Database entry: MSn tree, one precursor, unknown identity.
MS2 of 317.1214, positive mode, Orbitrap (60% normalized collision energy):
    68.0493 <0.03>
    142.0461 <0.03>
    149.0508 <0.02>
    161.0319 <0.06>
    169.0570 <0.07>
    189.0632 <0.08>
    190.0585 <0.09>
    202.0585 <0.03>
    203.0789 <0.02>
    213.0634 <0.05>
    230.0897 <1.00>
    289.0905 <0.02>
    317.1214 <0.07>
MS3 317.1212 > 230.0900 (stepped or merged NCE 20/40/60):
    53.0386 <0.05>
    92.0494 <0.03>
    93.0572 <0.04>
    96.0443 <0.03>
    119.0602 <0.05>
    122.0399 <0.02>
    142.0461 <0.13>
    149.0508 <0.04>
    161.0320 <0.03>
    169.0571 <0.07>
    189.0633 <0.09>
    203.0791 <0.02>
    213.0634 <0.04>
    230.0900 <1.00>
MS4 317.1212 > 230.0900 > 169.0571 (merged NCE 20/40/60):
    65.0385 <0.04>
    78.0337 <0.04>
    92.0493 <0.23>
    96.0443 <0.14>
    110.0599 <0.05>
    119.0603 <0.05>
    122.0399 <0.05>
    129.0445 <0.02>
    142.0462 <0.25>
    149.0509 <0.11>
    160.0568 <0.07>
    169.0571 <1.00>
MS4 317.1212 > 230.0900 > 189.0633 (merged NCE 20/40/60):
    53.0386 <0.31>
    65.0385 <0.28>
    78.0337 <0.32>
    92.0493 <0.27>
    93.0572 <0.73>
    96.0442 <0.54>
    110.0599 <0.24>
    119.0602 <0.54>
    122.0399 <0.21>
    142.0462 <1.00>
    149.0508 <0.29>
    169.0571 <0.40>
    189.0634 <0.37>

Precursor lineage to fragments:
C13H16F3N4O2+ -(C3H5NO2)-> C10H11F3N3+ -(C2H4FN)-> C8H7F2N2+
C13H16F3N4O2+ -(C3H5NO2)-> C10H11F3N3+ -(C2H3N)-> C8H8F3N2+
1. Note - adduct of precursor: [M+H]+
2. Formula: C13H15F3N4O2
3. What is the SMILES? Cc1nc(N2CCC(N3CCOC3=O)C2)cc(C(F)(F)F)n1
